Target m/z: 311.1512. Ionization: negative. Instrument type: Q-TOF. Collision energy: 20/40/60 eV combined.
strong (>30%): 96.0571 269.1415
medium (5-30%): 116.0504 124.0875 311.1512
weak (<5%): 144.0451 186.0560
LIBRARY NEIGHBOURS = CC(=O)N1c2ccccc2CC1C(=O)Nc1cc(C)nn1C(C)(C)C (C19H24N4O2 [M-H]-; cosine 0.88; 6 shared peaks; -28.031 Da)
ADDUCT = [M-H]-
NEUTRAL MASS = 312.1586
FORMULA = C17H20N4O2
FRAGMENTS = 269.1415 C15H17N4O-, 124.0875 C6H10N3-, 116.0504 C8H6N-, 96.0571 C4H6N3-
NEUTRAL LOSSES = C2H2O (ketene) to 269.1415
SMILES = CCn1ncc(C)c1NC(=O)C1Cc2ccccc2N1C(C)=O
